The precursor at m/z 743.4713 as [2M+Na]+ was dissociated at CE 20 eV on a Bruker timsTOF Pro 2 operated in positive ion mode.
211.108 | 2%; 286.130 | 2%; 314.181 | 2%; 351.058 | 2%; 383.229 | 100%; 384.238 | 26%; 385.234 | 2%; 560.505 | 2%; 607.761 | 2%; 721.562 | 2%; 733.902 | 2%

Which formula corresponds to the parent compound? C21H32N2O3. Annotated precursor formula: C42H64N4NaO6+. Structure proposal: CC(C)CC1COCCN1C(=O)NCC1(c2ccccc2)CCOCC1. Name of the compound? (3S)-3-(2-methylpropyl)-N-[(4-phenyloxan-4-yl)methyl]morpholine-4-carboxamide.
